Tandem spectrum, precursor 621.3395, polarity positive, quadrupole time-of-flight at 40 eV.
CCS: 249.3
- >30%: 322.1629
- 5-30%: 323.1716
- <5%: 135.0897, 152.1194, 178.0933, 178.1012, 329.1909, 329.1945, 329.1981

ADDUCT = [2M+Na]+
NEUTRAL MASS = 299.1746
FORMULA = C16H21N5O
GROUPS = amide
SMILES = Cc1ccc(C(=O)NCc2nnc(C3CC3)n2C2CC2)n1C
